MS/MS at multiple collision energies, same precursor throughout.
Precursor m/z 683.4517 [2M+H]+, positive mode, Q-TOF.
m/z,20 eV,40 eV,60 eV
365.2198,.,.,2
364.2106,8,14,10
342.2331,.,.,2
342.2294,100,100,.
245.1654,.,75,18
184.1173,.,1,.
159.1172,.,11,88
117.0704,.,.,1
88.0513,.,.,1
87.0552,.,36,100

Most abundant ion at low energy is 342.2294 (C19H28N5O+); at high energy it is 87.0552 (C3H7N2O+).
FRAGMENTS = 342.2294 C19H28N5O+; 245.1654 C15H21N2O+; 159.1172 C12H15+; 87.0552 C3H7N2O+
FORMULA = C19H27N5O
NAME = 3-[2-(3-ethyl-4H-1,2,4-triazol-4-yl)ethyl]-1-[1-(5,6,7,8-tetrahydronaphthalen-2-yl)ethyl]urea
SMILES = CCc1nncn1CCNC(=O)NC(C)c1ccc2c(c1)CCCC2
